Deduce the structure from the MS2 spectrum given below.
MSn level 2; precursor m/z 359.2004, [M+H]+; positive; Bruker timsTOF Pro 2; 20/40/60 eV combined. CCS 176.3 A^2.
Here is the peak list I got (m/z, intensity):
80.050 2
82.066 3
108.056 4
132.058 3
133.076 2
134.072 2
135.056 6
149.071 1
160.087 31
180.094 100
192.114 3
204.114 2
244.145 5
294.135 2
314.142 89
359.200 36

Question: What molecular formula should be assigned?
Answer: C18H23FN6O
Question: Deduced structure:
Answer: CN(C)C(=O)c1ccc(N(C)CC2CC(F)CN2c2ccncn2)nc1
